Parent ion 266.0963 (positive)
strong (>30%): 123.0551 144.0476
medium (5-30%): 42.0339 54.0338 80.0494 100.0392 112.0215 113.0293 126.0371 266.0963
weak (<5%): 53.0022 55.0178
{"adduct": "[M]+", "formula": "C12H16N3O2S+", "class": "Pyrimidines and pyrimidine derivatives", "smiles": "Cc1ncc(C[n+]2csc(CCO)c2C)c(=O)[nH]1", "name": "Oxythiamine", "instrument": "Orbitrap ID-X, MSn scans merged into one pseudo-MS2", "collision_energy": "merged NCE 20/30/40/60"}
